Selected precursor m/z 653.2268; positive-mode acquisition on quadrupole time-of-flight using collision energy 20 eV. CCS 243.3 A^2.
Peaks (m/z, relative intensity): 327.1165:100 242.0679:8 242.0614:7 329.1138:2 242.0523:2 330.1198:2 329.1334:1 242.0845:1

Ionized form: [2M+H]+. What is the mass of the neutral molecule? 326.1100. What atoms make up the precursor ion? C30H39F2N4O6S2+. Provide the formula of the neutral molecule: C15H19FN2O3S. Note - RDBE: 7. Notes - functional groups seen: amide, sulfonamide, benzene ring, pyrrolidine, aryl fluoride. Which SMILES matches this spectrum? c1(C)cc(F)cc(S(=O)(=O)N2CCCC2C(=O)NC2CC2)c1.
